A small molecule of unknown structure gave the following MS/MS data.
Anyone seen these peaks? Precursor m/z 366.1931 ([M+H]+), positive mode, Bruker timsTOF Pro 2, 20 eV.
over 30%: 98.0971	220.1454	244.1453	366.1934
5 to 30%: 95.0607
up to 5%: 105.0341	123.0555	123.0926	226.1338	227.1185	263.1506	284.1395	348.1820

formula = C20H23N5O2
rdbe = 12
smiles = Cn1cc(CC(=O)N2CCCCCC2c2noc(-c3ccccc3)n2)cn1
